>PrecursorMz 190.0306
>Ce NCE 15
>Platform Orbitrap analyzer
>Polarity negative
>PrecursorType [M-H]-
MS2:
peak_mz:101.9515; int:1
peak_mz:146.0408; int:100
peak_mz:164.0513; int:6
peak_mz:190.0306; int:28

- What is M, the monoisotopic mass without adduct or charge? 191.0383
- Possible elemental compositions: C10H6FNO2 (-2.0 ppm), C5H7ClFN5 (+2.5 ppm), C13H5NO (+4.0 ppm)
- What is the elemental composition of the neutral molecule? C10H6FNO2
- Which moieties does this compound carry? carboxylic acid, benzene ring, pyridine, aryl fluoride
- Proposed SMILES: O=C(O)c1cnc2c(F)cccc2c1
